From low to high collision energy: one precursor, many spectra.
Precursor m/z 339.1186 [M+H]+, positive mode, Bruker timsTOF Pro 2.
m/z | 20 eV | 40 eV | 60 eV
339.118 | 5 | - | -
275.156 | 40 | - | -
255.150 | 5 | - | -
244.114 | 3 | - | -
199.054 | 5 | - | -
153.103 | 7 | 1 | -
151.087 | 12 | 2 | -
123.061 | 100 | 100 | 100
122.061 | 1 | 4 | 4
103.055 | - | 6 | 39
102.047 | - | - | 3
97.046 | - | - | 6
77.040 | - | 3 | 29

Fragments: 151.087 C8H11N2O+, 123.061 C8H8F+
Formula: C16H19FN2O3S
Smiles: COc1cccc(CN(C)S(=O)(=O)Cc2ccc(C)cc2F)n1
